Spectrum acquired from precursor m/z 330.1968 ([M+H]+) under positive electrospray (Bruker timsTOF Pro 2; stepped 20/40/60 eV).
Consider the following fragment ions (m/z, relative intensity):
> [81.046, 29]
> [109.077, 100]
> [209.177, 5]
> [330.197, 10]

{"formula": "C14H27N5O2S", "smiles": "CCn1cc(CN2CCCN(S(=O)(=O)NC(C)C)CC2)cn1"}
